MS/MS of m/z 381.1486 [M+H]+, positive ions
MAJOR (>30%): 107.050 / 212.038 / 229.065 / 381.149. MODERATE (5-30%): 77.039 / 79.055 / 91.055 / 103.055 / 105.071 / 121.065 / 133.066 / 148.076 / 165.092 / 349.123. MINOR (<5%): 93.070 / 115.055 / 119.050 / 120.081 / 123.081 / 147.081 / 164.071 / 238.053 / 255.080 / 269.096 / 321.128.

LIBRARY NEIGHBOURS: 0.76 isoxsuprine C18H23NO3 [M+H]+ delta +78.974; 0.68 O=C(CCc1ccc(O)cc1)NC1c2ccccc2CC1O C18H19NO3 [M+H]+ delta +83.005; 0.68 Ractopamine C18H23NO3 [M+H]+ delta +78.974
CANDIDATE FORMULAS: C18H24N2O5S (+1.9 ppm), C14H28F3O4PS (+4.0 ppm), C17H25N4O2PS (-5.9 ppm), C14H26FN4O3PS (-9.0 ppm); 117 CHNOPSFCl formulas within 10 ppm
FORMULA: C18H24N2O5S
PRECURSOR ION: C18H25N2O5S+
FRAGMENTS: 349.123 C17H21N2O4S+, 212.038 C9H10NO3S+, 165.092 C10H13O2+, 107.050 C7H7O+, 105.071 C8H9+
RDBE: 8
SMILES: COCc1ccc(C2CCCN2CCOc2ccc(S(N)(=O)=O)cc2)o1
INSTRUMENT: Bruker timsTOF Pro 2
COLLISION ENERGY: stepped 20/40/60 eV
CCS: 186.7
